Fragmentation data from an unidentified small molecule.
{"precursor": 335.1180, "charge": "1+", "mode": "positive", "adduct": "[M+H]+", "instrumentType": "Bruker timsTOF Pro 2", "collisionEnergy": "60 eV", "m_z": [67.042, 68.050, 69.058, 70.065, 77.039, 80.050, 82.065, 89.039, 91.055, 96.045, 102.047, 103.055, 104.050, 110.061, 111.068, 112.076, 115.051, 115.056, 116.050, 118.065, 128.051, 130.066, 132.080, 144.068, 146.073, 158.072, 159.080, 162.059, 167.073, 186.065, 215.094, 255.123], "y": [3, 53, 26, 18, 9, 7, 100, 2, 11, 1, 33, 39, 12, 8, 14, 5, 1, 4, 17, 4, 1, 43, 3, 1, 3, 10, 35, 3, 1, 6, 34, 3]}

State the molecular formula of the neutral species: C15H18N4O3S. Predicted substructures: amide, benzene ring, pyrrolidine. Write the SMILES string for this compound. CS(=O)(=O)C1CCN(C(=O)Cn2cc(-c3ccccc3)nn2)C1.
